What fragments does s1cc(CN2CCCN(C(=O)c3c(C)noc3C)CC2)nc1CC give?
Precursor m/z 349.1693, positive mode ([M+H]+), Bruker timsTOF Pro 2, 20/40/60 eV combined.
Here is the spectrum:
<pre>
{70.9951, 28};
{82.0289, 7} = C4H4NO+;
{124.0400, 9} = C6H6NO2+;
{126.0378, 97} = C6H8NS+;
{128.0336, 6};
{169.0802, 3} = C8H13N2S+;
{181.0966, 8} = C9H13N2O2+;
{349.1699, 100} = C17H25N4O2S+
</pre>
